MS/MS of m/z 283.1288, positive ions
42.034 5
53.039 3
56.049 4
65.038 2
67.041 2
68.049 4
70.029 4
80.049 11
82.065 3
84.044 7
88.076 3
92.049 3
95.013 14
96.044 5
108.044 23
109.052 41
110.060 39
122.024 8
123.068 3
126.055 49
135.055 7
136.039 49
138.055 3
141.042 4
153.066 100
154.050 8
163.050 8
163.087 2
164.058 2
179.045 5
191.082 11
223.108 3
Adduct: [M+H]+
Neutral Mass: 282.1216
Formula: C13H18N2O5
Rdbe: 6
Smiles: COCC(C)(CC(=O)O)NC(=O)c1ccc(=O)n(C)c1
Instrument: Orbitrap ID-X
Collision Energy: NCE 60
